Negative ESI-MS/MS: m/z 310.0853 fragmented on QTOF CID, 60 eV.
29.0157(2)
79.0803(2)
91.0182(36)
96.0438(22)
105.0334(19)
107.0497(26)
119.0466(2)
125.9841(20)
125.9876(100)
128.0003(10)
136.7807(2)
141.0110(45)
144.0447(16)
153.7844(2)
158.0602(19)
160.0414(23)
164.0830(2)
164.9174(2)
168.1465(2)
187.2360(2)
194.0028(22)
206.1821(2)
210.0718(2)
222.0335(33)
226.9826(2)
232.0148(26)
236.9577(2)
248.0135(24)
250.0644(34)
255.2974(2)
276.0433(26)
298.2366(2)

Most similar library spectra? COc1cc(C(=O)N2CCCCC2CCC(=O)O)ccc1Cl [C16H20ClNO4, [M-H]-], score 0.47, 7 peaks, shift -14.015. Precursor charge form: [M-H]-. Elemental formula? C15H18ClNO4. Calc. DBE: 7. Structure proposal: C(=O)(NC1CCC(C(=O)O)CC1)c1ccc(Cl)c(OC)c1.
